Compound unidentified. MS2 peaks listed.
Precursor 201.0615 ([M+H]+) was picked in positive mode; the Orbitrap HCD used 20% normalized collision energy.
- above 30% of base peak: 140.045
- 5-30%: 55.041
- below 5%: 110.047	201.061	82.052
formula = C6H8N4O4
smiles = Cn1c([N+](=O)[O-])cnc1COC(N)=O
name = ronidazole
